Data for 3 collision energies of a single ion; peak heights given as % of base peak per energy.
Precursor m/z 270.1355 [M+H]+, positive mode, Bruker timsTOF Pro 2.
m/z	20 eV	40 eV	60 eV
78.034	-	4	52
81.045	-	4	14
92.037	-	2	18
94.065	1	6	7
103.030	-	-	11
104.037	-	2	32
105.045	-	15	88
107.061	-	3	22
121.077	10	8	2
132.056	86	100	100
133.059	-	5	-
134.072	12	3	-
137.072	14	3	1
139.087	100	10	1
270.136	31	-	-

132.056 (C7H6N3+) becomes the base peak at high energy, while 139.087 (C7H11N2O+) holds that role at low energy.
- Note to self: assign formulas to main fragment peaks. 139.087 C7H11N2O+, 137.072 C7H9N2O+, 134.072 C7H8N3+, 132.056 C7H6N3+, 107.061 C6H7N2+, 105.045 C6H5N2+, 104.037 C6H4N2+, 103.030 C6H3N2+
- What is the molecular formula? C14H15N5O
- Molecular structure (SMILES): N#Cc1ccncc1NCC1CCOC1c1cn[nH]c1
